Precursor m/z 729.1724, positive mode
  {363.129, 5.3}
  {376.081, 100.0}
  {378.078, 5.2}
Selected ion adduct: [2M+Na]+. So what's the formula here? C14H18F3NO4S. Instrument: Bruker timsTOF Pro 2. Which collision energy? 20 eV. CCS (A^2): 246.4.
